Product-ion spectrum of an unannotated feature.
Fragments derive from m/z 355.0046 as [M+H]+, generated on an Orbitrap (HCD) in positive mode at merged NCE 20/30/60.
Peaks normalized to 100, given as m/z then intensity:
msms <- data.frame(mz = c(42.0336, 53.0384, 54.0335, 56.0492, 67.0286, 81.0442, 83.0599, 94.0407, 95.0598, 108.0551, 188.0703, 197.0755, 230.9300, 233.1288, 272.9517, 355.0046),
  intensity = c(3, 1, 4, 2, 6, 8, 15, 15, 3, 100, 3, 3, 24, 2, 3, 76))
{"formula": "C12H11IN4O", "smiles": "Cn1nccc1C=NNC(=O)c1ccccc1I", "name": "2-iodo-N'-[(1-methyl-1H-pyrazol-5-yl)methylene]benzohydrazide"}
